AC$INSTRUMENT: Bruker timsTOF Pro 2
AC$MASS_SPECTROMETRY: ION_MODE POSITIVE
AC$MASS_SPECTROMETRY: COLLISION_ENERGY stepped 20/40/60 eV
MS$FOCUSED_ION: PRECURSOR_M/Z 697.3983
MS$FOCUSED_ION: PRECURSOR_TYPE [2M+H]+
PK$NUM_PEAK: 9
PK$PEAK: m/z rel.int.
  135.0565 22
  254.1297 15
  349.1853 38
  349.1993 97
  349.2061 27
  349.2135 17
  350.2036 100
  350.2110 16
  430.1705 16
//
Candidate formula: C21H24N4O. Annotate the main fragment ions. 349.1993 C21H25N4O+, 135.0565 C7H7N2O+. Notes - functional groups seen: amide; benzene ring; indole; piperidine; pyrazole. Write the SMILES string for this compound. Cc1ccc2c(C3CCN(C(=O)c4n[nH]c5c4CCC5)CC3)c[nH]c2c1.
